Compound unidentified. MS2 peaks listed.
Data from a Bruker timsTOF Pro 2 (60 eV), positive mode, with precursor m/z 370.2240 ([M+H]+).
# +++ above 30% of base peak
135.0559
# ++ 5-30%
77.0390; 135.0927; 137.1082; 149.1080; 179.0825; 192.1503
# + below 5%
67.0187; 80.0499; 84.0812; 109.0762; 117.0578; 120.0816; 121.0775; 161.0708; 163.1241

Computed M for [M+H]+: 370.2240 - 1.0073 = 369.2167
33 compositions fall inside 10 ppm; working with C20H27N5O2 (+0.7 ppm; RDBE 10).
The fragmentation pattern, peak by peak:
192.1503 C11H18N3+, loss of C9H10N2O2
179.0825 C9H11N2O2+, loss of C11H17N3
149.1080 C9H13N2+, loss of C11H15N3O2
137.1082 C8H13N2+, loss of C12H15N3O2
135.0927 C8H11N2+, loss of C12H17N3O2
135.0559 C7H7N2O+, loss of C13H21N3O
109.0762 C6H9N2+, loss of C14H19N3O2
80.0499 C5H6N+, loss of C15H22N4O2
77.0390 C6H5+, loss of C14H23N5O2
Structural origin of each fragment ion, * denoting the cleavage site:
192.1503 *N1CCC(c2cnc(N)cc2C)CC1
179.0825 *C(=O)c1n[nH]c2c1CC(C)OC2C
109.0762 *c1cnc(N)cc1C
80.0499 *C1CCN(*)CC1
Correct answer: Cc1cc(N)ncc1C1CCN(C(=O)c2n[nH]c3c2CC(C)OC3C)CC1 with formula C20H27N5O2
